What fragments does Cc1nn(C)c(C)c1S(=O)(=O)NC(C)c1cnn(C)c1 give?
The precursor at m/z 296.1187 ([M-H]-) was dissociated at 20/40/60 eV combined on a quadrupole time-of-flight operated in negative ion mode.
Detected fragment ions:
63.9625 (5), 77.9654 (6), 109.0777 (15), 188.0492 (93), 296.1181 (100)
CCS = 166.9
